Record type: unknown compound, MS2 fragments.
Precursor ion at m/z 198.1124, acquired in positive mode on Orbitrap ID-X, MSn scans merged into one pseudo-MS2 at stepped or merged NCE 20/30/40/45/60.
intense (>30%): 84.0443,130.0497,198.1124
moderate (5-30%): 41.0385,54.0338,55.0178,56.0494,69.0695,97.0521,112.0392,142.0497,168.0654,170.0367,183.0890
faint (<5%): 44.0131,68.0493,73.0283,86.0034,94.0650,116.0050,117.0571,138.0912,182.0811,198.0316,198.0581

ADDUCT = [M+H]+
FORMULA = C10H15NO3
NAME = 1-cyclopentyl-5-oxopyrrolidine-3-carboxylic acid
SMILES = C1CCC(N2CC(C(=O)O)CC2=O)C1
